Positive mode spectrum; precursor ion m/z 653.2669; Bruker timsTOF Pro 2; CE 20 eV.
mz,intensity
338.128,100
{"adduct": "[2M+Na]+", "formula": "C17H18FN3O2", "fragments": "338.128 C17H18FN3NaO2+"}
